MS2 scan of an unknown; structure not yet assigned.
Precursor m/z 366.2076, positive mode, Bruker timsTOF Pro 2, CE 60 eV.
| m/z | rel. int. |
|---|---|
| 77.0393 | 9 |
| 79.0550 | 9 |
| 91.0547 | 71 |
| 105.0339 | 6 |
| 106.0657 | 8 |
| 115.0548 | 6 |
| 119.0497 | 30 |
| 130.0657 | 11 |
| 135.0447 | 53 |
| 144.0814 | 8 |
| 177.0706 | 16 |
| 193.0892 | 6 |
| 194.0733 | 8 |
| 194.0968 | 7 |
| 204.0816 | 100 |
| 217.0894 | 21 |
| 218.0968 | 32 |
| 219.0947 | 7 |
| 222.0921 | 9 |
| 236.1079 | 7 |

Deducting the [M+H]+ adduct from the precursor gives 366.2076 - 1.0073 = 365.2003 Da.
Neutral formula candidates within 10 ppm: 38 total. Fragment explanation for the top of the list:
C14H32N5O2PS -3.0 ppm, 61%
C23H27NO3 +3.4 ppm, 98%
C21H24FN5 -3.4 ppm, 72%
C13H25F2N7O3 +4.5 ppm, 65%
Flag: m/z 135.0447 has no C21H24FN5-derived formula; C23H27NO3 gives C8H7O2+.
Given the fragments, C23H27NO3 is the most plausible formula (+3.4 ppm; RDBE 11).
Subformula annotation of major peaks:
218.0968 C16H12N+, loss of C7H16O3
204.0816 C15H10N+, loss of C8H18O3
135.0447 C8H7O2+, loss of C15H21NO
119.0497 C8H7O+, loss of C15H21NO2
91.0547 C7H7+, loss of C16H21NO3; benzyl/tropylium
Substructures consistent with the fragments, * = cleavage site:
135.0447 *OCc1ccccc1C(*)=O
119.0497 *Cc1ccccc1C(*)=O
91.0547 *Cc1ccccc1*
The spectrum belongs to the C23H27NO3 compound CC1CCN(C(=O)c2ccccc2COC2CCOCC2)c2ccccc21.
